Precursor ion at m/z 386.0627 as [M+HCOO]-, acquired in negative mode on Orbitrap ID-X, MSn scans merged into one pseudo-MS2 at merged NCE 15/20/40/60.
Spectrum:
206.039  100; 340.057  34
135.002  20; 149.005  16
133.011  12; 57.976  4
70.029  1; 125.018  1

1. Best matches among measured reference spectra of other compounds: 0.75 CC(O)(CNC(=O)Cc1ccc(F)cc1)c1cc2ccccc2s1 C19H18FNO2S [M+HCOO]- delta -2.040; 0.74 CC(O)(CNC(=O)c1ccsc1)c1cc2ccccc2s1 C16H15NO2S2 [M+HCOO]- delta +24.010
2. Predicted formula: C17H15N3OS2
3. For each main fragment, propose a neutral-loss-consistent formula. 340.057 C17H14N3OS2-; 206.039 C9H8N3OS-; 149.005 C6H3N3S-; 135.002 C6H3N2S-; 133.011 C8H5S-
4. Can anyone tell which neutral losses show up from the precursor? CH2O2 (formic acid from the adduct) to 340.057
5. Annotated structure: CC(O)(CNc1nc2cnccc2s1)c1cc2ccccc2s1
